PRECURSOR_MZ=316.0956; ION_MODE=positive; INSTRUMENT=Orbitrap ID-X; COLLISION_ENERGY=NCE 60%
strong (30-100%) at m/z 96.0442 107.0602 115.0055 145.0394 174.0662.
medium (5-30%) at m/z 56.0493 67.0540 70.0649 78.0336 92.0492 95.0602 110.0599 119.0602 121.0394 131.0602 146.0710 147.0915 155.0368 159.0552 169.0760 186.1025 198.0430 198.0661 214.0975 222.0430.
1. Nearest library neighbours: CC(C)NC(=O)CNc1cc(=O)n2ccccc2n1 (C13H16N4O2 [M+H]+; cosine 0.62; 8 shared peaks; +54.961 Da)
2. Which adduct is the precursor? [M+H]+
3. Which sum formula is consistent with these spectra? C15H14ClN5O
4. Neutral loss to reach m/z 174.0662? C6H7ClN2
5. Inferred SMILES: O=c1cc(N2CC(Cn3cc(Cl)cn3)C2)nc2ccccn12
